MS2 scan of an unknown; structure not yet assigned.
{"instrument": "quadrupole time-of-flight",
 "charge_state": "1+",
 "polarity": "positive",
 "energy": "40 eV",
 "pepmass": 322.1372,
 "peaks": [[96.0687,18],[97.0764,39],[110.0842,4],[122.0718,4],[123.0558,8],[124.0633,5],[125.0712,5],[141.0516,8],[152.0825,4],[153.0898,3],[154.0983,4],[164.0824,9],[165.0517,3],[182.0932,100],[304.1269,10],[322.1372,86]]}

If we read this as [M+H]+, the neutral should be 322.1372 - 1.0073 = 321.1299 Da.
Candidates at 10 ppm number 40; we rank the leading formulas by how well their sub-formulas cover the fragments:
C11H15N9O3 +0.4 ppm, 100%
C16H17F2N3O2 +3.2 ppm, 100%
C15H19N3O5 -7.9 ppm, 100%
On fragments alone C16H17F2N3O2 and C11H15N9O3 are a draw. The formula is C16H17F2N3O2 (+3.2 ppm, RDBE 9).
Fragment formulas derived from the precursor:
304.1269 C16H16F2N3O+, loss of water (H2O)
182.0932 C8H12N3O2+, loss of C8H6F2
164.0824 C8H10N3O+, loss of C8H8F2O
141.0516 C8H7F2+, loss of C8H11N3O2
123.0558 C6H7N2O+, loss of C10H11F2NO
97.0764 C5H9N2+, loss of C11H9F2NO2
96.0687 C5H8N2+, loss of C11H10F2NO2
Here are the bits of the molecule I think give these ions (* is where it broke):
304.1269 *C1CC(c2cc(F)ccc2F)N(C(=O)c2cnc(C)n2C)C1
182.0932 *C(O)CN(*)C(=O)c1cnc(C)n1C
141.0516 *CC(*)c1cc(F)ccc1F
123.0558 *C(=O)c1cnc(C)n1C
With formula C16H17F2N3O2, the structure that explains the spectrum is Cc1ncc(C(=O)N2CC(O)CC2c2cc(F)ccc2F)n1C.
